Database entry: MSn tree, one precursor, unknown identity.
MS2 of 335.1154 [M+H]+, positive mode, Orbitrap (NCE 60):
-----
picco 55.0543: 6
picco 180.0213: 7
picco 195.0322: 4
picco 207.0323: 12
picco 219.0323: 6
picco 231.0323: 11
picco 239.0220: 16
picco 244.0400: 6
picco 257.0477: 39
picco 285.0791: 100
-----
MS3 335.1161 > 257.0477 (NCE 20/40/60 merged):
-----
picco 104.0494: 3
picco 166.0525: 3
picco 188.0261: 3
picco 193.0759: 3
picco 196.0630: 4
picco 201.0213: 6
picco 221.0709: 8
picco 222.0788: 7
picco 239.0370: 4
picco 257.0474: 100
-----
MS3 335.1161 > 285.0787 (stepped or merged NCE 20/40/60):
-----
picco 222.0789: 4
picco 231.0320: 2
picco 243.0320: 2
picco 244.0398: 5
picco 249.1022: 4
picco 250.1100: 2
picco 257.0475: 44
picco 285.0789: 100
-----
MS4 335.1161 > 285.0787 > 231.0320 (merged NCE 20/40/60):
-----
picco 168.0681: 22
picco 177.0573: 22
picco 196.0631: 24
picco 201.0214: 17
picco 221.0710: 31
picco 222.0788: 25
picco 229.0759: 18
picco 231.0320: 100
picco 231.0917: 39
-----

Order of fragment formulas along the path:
C17H20ClN2O3+ -(C3H10O2)-> C14H10ClN2O+
C17H20ClN2O3+ -(CH6O2)-> C16H14ClN2O+ -(C4H6)-> C12H8ClN2O+
FORMULA: C17H19ClN2O3
SMILES: COC(=O)c1c(NC2CCCCC2)c2cccc(Cl)c2[nH]c1=O
NAME: METHYL 8-CHLORO-4-(CYCLOHEXYLAMINO)-2-OXO-1,2-DIHYDROQUINOLINE-3-CARBOXYLATE
